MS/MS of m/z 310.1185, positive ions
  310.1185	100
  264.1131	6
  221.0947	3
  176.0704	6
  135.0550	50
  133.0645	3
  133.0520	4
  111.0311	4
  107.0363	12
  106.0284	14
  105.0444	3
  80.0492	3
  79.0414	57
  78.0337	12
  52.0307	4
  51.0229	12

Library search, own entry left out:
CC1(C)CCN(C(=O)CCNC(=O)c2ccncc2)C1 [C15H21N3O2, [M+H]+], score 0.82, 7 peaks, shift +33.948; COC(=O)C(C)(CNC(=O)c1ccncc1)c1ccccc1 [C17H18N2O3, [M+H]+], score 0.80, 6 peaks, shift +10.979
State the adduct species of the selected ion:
[M+H]+
Formulas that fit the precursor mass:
C17H15N3O3 (-0.4 ppm), C10H20F4NO3P (-1.5 ppm), C11H20ClF4NO2 (-2.1 ppm), C10H12FN9O2 (+4.6 ppm); 20 CHNOPSFCl formulas within 5 ppm
Determine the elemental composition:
C17H15N3O3
Which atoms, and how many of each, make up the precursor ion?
C17H16N3O3+
Molecular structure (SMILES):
COc1ccc(-c2cc(CNC(=O)c3ccncc3)no2)cc1
Instrument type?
Orbitrap ID-X, MSn scans merged into one pseudo-MS2
Energy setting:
NCE 20/40/45/60 merged
